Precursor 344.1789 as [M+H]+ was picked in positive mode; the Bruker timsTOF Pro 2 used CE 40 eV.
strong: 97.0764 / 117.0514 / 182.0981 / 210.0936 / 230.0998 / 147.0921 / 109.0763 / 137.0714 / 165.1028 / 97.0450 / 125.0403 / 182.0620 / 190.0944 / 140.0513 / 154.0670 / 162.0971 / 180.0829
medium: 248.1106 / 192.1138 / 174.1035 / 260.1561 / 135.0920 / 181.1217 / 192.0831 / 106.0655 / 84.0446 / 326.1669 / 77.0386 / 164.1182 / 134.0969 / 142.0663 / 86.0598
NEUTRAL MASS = 343.1707
PRECURSOR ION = C16H24F2N3O3+
FORMULA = C16H23F2N3O3
RDBE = 6
GROUPS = amide, alcohol, pyrazole
SMILES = Cc1nn(C)cc1C1OCCC1NC(=O)C(F)(F)C1(O)CCCC1
